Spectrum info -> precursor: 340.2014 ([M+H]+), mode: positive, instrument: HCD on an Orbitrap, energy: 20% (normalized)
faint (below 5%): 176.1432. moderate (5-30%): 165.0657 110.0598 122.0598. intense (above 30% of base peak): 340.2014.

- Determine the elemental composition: C20H25N3O2
- Which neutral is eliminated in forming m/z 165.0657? C12H17N
- What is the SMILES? COc1ccc(CNC(=O)NC2CCC(c3ccccc3)CC2)cn1
